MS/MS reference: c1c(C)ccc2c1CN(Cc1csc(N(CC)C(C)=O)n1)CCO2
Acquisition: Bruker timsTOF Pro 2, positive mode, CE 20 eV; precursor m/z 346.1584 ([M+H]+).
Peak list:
mass	Abund	assignment
346.1589	100	C18H24N3O2S+
304.1484	11	C16H22N3OS+
183.0595	89	C8H11N2OS+
162.0925	4	C10H12NO+
141.0491	8	C6H9N2S+
128.0173	4
CCS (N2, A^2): 180.1
